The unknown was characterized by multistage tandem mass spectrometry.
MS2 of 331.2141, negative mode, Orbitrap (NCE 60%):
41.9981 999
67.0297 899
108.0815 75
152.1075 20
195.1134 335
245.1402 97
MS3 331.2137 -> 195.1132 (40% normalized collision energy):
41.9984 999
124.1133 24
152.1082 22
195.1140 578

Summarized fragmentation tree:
C18H27N4O2- -(C8H12N2)-> C10H15N2O2-
adduct: [M-H]-
formula: C18H28N4O2
smiles: CC1(C)CCC(NC(=O)c2ccnn2C2CCCC2)(C(N)=O)CC1
